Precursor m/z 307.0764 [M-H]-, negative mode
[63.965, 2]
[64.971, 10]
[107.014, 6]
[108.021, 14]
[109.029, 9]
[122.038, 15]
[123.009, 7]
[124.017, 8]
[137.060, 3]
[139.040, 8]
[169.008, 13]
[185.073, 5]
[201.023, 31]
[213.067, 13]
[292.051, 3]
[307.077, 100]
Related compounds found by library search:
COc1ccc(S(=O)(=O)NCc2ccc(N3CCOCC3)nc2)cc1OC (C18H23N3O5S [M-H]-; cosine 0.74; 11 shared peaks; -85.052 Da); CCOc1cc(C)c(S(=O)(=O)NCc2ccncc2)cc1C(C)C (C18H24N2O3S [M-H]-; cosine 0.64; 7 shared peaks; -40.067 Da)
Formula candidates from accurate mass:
C14H16N2O4S (+1.9 ppm), C12H18F2N2OS2 (+2.6 ppm), C10H15F2N4O3P (-4.2 ppm), C15H9FN6O (+4.8 ppm); 63 CHNOPSFCl formulas within 10 ppm
Which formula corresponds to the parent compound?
C14H16N2O4S
Major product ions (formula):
201.023 C8H9O4S-, 169.008 C6H5N2O2S-, 122.038 C7H6O2-, 64.971 HO2S-
Precursor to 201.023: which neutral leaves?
C6H6N2
Hydrogen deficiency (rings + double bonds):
8
Predicted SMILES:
COc1ccc(S(=O)(=O)NCc2ccncc2)cc1OC
Instrument:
Bruker timsTOF Pro 2
CE:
stepped 20/40/60 eV
CCS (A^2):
173.2
